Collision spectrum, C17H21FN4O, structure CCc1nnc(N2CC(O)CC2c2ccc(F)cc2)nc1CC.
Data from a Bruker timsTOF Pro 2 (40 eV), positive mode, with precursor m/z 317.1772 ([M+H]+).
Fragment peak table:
mz,intensity
80.0372,473
85.0398,40
120.0558,41
147.0608,87
153.1140,94
162.0717,45
166.1217,55
172.0563,53
195.1246,999
203.1292,53
221.1406,43
299.1660,55
Ion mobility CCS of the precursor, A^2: 175.2
